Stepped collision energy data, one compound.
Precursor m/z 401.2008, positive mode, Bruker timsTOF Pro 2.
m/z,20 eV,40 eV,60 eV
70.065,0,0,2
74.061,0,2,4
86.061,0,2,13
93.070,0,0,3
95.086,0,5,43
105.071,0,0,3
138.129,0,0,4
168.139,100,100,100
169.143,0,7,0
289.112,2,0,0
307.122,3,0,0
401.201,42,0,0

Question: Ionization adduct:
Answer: [M+H]+
Question: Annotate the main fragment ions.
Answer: 168.139 C10H18NO+; 95.086 C7H11+; 86.061 C4H8NO+
Question: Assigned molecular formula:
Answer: C21H28N4O2S
Question: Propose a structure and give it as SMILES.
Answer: C(NC(=O)c1nnc(CN2CCOC3(CCCCC3)C2)s1)c1ccc(C)cc1
